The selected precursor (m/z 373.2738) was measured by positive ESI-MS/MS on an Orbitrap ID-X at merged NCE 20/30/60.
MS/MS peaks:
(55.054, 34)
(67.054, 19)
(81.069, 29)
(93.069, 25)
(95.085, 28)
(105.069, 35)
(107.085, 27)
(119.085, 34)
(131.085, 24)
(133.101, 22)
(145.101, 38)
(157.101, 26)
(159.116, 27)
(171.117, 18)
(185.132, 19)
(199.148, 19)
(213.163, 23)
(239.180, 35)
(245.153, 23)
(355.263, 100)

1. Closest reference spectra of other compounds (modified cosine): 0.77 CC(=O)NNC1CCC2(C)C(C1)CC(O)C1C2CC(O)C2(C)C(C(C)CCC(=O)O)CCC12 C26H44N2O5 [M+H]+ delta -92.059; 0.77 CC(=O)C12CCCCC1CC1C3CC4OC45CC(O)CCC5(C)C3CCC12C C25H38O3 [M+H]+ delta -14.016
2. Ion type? [M+H-2H2O]+
3. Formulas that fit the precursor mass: C24H40O5 (+0.2 ppm), C19H41ClN4O3 (+2.3 ppm), C21H41FO6 (-2.6 ppm), C25H41FOS (+3.5 ppm), C17H38ClFN8 (-3.8 ppm); 15 CHNOPSFCl formulas within 5 ppm
4. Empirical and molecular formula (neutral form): C24H40O5
5. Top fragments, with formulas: 355.263 C24H35O2+; 239.180 C18H23+; 145.101 C11H13+; 105.069 C8H9+; 55.054 C4H7+
6. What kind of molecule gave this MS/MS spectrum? Lipids and lipid-like molecules > Steroids and steroid derivatives > Bile acids, alcohols and derivatives
7. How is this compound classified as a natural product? Terpenoids / Steroids
8. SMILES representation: CC(CCC(=O)O)C1CCC2C3C(O)CC4CC(O)CCC4(C)C3CC(O)C12C
9. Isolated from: Homo sapiens, Caenorhabditis elegans
